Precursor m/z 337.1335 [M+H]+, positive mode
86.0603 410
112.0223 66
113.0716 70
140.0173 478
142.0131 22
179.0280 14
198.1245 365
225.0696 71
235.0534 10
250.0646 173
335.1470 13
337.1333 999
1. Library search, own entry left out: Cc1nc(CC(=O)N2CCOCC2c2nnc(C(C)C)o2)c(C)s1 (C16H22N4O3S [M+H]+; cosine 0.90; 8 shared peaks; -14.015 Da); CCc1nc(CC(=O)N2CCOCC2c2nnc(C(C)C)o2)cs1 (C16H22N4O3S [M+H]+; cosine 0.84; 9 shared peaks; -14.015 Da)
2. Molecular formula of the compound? C15H20N4O3S
3. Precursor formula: C15H21N4O3S+
4. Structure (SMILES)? Cc1nc(CC(=O)N2CCOCC2c2nnc(C(C)C)o2)cs1
5. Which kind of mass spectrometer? Bruker timsTOF Pro 2
6. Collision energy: 20 eV
7. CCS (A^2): 176.6
